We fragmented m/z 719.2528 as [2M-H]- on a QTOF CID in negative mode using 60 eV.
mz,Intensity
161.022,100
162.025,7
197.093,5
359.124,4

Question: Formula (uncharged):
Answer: C16H19F3N2O4
Question: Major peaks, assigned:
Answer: 197.093 C9H13N2O3-, 161.022 C7H4F3O-
Question: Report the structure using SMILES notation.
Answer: O=C(CN1CCCC1C(=O)O)NCCOc1ccc(C(F)(F)F)cc1
Question: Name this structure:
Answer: 1-[({2-[4-(trifluoromethyl)phenoxy]ethyl}carbamoyl)methyl]pyrrolidine-2-carboxylic acid
